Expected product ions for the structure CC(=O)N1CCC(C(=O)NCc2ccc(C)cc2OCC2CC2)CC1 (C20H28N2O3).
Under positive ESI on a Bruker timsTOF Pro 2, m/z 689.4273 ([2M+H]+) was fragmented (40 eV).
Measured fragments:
peak_mz,Intensity [%],Annotation
345.217,100,C20H29N2O3+
291.171,95,C16H23N2O3+
175.112,92,C12H15O+
171.114,75,C8H15N2O2+
225.160,25,
121.065,18,C8H9O+
147.081,13,C10H11O+
154.087,11,C8H12NO2+
183.113,11,C9H15N2O2+
Ion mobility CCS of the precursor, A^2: 275.2
